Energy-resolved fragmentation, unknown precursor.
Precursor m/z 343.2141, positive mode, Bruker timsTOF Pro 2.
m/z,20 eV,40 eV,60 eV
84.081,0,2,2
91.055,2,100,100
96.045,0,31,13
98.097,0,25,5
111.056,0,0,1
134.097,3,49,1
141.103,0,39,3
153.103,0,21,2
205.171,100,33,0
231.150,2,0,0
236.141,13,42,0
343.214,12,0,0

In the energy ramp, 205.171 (C13H21N2+) starts as the base peak and 91.055 (C7H7+) ends as it.
- Which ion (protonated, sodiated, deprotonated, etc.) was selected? [M+H]+
- Main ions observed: 236.141 C12H18N3O2+; 205.171 C13H21N2+; 153.103 C8H13N2O+; 141.103 C7H13N2O+; 134.097 C9H12N+; 98.097 C6H12N+; 96.045 C5H6NO+; 91.055 C7H7+
- What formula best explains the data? C19H26N4O2
- Please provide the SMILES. Cc1cc(CNC(=O)N2CCN(Cc3ccccc3)C(C)(C)C2)on1
- Putative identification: 4-benzyl-3,3-dimethyl-N-[(3-methyl-1,2-oxazol-5-yl)methyl]piperazine-1-carboxamide
